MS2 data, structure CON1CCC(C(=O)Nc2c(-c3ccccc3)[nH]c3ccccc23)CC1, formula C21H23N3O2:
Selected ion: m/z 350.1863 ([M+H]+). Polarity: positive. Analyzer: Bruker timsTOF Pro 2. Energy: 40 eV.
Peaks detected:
67.042	29	C4H5N+
80.050	82	C5H6N+
82.065	999	C5H8N+
84.081	70	C5H10N+
110.060	43	C6H8NO+
112.076	226	C6H10NO+
193.089	141	C14H11N+
206.084	22	C14H10N2+
207.092	81	C14H11N2+
208.100	813	C14H12N2+
221.108	28	C15H13N2+
263.120	28	C17H15N2O+
CCS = 182.8
